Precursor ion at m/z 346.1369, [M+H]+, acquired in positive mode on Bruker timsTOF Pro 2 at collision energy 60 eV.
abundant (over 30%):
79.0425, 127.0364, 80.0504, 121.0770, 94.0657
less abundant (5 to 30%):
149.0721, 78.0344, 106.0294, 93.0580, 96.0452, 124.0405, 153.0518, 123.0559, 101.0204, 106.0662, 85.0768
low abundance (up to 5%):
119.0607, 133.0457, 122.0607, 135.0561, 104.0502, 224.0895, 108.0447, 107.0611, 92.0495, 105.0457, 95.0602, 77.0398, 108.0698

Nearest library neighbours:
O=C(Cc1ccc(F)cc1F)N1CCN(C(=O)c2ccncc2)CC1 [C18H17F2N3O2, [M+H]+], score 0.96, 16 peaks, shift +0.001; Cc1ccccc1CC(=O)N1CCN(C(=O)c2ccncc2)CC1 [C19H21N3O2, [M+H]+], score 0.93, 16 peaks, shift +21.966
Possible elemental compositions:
C14H29Cl2NO2S (+0.1 ppm), C13H15N9O3 (-0.5 ppm), C18H17F2N3O2 (+2.1 ppm), C8H18F3N9OS (-3.2 ppm), C17H25ClFNOS (-9.6 ppm); 67 CHNOPSFCl formulas within 10 ppm
Formula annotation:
C18H17F2N3O2
How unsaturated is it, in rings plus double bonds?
11
Structure, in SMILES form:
O=C(Cc1cccc(F)c1F)N1CCN(C(=O)c2ccncc2)CC1
Compound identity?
2-(2,3-difluorophenyl)-1-[4-(pyridine-4-carbonyl)piperazin-1-yl]ethan-1-one
